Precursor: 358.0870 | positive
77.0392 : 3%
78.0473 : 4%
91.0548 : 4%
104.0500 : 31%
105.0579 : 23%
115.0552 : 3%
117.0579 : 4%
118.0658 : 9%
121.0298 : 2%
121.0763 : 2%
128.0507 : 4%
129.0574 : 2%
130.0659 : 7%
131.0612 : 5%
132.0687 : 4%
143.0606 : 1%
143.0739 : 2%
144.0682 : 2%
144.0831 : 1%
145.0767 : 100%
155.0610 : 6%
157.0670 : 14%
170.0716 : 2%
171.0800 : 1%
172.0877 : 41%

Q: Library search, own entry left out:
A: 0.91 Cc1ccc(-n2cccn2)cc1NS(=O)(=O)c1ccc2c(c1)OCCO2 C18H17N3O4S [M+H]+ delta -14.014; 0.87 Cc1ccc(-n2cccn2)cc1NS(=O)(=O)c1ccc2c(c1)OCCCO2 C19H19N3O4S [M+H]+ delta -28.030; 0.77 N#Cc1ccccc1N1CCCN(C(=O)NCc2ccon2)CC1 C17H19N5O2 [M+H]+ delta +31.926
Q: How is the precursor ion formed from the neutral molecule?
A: [M+H]+
Q: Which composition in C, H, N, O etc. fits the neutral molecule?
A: C17H15N3O4S
Q: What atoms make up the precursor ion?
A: C17H16N3O4S+
Q: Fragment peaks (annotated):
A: 172.0877 C10H10N3+, 155.0610 C10H7N2+, 145.0767 C9H9N2+, 128.0507 C9H6N+, 105.0579 C7H7N+, 104.0500 C7H6N+, 91.0548 C7H7+, 78.0473 C6H6+
Q: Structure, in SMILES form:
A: Cc1ccc(-n2cccn2)cc1NS(=O)(=O)c1ccc2c(c1)OCO2
Q: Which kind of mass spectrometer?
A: Bruker timsTOF Pro 2
Q: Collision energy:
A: 60 eV
Q: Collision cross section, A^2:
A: 183.8
